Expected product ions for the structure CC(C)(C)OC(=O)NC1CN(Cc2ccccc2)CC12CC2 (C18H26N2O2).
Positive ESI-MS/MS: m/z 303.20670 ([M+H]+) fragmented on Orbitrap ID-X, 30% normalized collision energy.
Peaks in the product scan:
mz: 91.05420 intensity: 29
mz: 96.08070 intensity: 3
mz: 120.08072 intensity: 6
mz: 155.08160 intensity: 3
mz: 186.12791 intensity: 22
mz: 203.15451 intensity: 4
mz: 247.14438 intensity: 100
